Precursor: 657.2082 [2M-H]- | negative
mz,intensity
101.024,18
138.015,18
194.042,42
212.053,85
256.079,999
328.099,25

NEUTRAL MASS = 329.1075
FORMULA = C15H17F2NO5
SMILES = O=C(O)CCN(Cc1ccc(F)c(F)c1)C(=O)C1COCCO1
NAME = 3-{N-[(3,4-difluorophenyl)methyl]-1-(1,4-dioxan-2-yl)formamido}propanoic acid
INSTRUMENT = Bruker timsTOF Pro 2
COLLISION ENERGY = 60 eV
CCS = 249.6
